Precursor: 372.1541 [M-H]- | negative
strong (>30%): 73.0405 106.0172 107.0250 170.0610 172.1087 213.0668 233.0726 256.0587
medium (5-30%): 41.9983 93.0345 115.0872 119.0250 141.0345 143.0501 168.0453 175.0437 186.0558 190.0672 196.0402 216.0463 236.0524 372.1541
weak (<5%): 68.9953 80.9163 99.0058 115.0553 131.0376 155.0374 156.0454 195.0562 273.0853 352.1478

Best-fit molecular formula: C17H22F3N3O3. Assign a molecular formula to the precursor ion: C17H21F3N3O3-. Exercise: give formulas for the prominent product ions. 256.0587 C12H9F3NO2-, 233.0726 C12H10FN2O2-, 213.0668 C12H9N2O2-, 106.0172 C5H2N2O-, 73.0405 C2H5N2O-. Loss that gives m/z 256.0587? C5H12N2O. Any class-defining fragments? 41.9983 = cyanate. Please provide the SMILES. CC(C)(C)NC(=O)NC(=O)CNC1Cc2ccccc2OC1C(F)(F)F. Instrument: Orbitrap ID-X, MSn scans merged into one pseudo-MS2. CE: stepped or merged NCE 20/30/40/60.
